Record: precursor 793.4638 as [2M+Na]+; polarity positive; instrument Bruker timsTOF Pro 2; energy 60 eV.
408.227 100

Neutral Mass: 385.2365
Formula: C22H31N3O3
Rdbe: 9
